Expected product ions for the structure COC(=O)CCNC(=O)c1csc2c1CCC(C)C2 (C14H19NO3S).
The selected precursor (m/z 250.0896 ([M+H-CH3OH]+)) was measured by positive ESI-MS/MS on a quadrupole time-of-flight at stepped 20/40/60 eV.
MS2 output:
m/z: 80.063 97.012 111.027 115.055 118.076 151.057 179.053
relative abundance: 3 4 3 6 3 5 100
CCS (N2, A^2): 155.8
